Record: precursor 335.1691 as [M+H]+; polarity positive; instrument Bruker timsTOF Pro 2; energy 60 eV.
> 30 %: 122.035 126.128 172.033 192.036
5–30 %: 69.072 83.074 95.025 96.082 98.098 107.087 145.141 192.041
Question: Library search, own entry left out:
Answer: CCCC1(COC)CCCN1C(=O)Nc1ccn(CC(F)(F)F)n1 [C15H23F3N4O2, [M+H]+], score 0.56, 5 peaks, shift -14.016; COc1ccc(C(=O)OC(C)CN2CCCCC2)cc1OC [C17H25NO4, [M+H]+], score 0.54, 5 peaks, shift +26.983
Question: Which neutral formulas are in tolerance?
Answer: C14H21F3N4O2 (+0.5 ppm), C16H25ClF2N2O (-1.6 ppm), C10H23N8O3P (-3.7 ppm), C16H28ClFN2S (-8.2 ppm), C12H23FN6O2S (+9.3 ppm); 36 CHNOPSFCl formulas within 10 ppm
Question: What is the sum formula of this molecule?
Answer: C14H21F3N4O2
Question: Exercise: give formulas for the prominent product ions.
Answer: 126.128 C8H16N+; 122.035 C5H4N3O+; 98.098 C6H12N+
Question: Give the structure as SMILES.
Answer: CCC1(CO)CCCN(C(=O)Nc2ccn(CC(F)(F)F)n2)C1
